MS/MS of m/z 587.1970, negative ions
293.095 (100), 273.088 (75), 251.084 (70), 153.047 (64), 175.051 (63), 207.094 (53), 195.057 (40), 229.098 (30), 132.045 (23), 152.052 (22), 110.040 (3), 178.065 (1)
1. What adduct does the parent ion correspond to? [2M-H]-
2. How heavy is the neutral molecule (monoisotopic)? 294.1016
3. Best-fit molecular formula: C14H15FN2O4
4. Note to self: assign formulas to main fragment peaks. 293.095 C14H14FN2O4-, 273.088 C14H13N2O4-, 251.084 C12H12FN2O3-, 229.098 C13H13N2O2-, 207.094 C11H12FN2O-, 195.057 C9H8FN2O2-, 175.051 C9H7N2O2-, 153.047 C7H6FN2O-
5. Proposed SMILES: CC(=O)Nc1cc(C(=O)NCC2(C(=O)O)CC2)ccc1F
6. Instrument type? Bruker timsTOF Pro 2
7. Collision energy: 60 eV
8. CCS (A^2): 246.6
